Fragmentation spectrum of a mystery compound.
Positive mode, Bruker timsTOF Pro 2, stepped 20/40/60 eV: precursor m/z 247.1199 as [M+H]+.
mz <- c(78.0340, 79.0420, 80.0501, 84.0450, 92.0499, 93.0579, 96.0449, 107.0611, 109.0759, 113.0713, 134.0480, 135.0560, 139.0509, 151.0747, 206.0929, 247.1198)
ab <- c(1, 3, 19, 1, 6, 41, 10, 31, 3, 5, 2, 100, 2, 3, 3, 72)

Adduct [M+H]+ -> M = 247.1199 - 1.0073 = 246.1126 Da
Candidate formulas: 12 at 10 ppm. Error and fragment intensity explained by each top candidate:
C9H15FN4O3 -0.8 ppm, 56%
C10H19N2O3P -2.9 ppm, 53%
C12H14N4O2 +3.9 ppm, 100%
C7H15ClN8 +7.3 ppm, 92%
C9H18N4O2S -9.8 ppm, 55%
Formula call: C12H14N4O2 | +3.9 ppm | RDBE 8
Subformula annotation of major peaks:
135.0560 C7H7N2O+, loss of C5H8N2O
113.0713 C5H9N2O+, loss of C7H6N2O
107.0611 C6H7N2+, loss of C6H8N2O2
96.0449 C5H6NO+, loss of C7H9N3O
93.0579 C6H7N+, loss of C6H8N3O2
92.0499 C6H6N+, loss of C6H9N3O2
80.0501 C5H6N+, loss of C7H9N3O2
79.0420 C5H5N+, loss of C7H10N3O2
Observed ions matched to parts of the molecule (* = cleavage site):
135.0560 *C(=O)NCc1ccncc1
113.0713 *NCc1cc(C)no1
107.0611 *NCc1ccncc1
96.0449 *Cc1cc(C)no1
Structure: Cc1cc(CNC(=O)NCc2ccncc2)on1 (C12H14N4O2).
